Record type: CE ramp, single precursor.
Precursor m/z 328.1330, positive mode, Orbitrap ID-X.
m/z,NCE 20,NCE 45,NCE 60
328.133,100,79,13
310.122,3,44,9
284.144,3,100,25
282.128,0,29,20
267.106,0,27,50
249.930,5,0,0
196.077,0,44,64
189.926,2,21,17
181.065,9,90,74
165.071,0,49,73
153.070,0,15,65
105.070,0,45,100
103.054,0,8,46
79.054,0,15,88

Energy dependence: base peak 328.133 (C22H18NO2+) at low CE -> 105.070 (C8H9+) at high CE.
Precursor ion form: [M+H]+. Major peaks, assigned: 310.122 C22H16NO+, 284.144 C21H18N+, 282.128 C21H16N+, 267.106 C20H13N+, 196.077 C13H10NO+, 105.070 C8H9+, 103.054 C8H7+. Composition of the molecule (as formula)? C22H17NO2. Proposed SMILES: Cc1ccc(-n2c(=O)c3ccccc3c3ccccc3c2=O)c(C)c1.
